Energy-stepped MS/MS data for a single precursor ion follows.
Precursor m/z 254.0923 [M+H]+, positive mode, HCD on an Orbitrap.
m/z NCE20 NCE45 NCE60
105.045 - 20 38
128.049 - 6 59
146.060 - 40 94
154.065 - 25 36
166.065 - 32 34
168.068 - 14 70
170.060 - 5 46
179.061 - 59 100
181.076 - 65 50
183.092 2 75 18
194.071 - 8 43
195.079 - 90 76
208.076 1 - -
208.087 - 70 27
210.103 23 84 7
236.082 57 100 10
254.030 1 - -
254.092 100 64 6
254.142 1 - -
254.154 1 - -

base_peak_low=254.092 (C14H12N3O2+); base_peak_high=179.061 (C12H7N2+)
Formula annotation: C14H11N3O2
Annotated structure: Cn1nc(C(=O)O)c2c(-c3ccccc3)ccnc21
